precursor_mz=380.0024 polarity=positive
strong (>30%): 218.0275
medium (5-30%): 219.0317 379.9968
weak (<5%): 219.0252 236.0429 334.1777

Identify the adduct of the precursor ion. [M+H]+
Which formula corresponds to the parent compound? C16H11Cl2N3O2S
Interpreted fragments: 218.0275 C11H8NO2S+
Structural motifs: amide, methoxy, benzene ring, pyridine, thiazole, aryl chloride
Structural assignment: COc1ccccc1-c1nc(C(=O)Nc2cc(Cl)c(Cl)cn2)cs1
Known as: N-(4,5-dichloropyridin-2-yl)-2-(2-methoxyphenyl)-1,3-thiazole-4-carboxamide
MS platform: Bruker timsTOF Pro 2
Collision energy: 20 eV
CCS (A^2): 185.3
